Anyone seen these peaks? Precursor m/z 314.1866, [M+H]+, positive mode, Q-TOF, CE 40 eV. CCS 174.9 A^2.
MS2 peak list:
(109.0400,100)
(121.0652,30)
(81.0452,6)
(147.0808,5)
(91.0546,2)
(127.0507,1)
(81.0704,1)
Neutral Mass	313.1790
Formula	C18H23N3O2
Precursor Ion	C18H24N3O2+
Groups	amide; methoxy; benzene ring; imidazole
Smiles	COc1ccc(C2CCCCCN2C(=O)c2c[nH]c(C)n2)cc1
Name	2-(4-methoxyphenyl)-1-(2-methyl-1H-imidazole-4-carbonyl)azepane
